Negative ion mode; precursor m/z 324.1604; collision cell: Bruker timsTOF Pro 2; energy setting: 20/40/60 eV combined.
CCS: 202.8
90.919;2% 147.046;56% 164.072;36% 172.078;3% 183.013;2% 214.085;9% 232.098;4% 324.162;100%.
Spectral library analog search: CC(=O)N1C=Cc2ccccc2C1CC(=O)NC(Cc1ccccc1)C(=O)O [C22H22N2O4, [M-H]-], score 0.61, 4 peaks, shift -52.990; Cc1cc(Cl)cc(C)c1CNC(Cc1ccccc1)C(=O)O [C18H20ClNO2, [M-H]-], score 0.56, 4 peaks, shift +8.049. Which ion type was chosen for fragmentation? [M-H]-. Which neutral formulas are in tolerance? C20H23NO3 (-0.4 ppm), C12H27N3O5S (+1.6 ppm), C13H29ClN3O2P (-2.8 ppm), C8H20F5N7O (+8.4 ppm); 30 CHNOPSFCl formulas within 10 ppm. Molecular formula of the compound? C20H23NO3. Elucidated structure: COc1ccc2c(c1)CC(NC(Cc1ccccc1)C(=O)O)CC2.
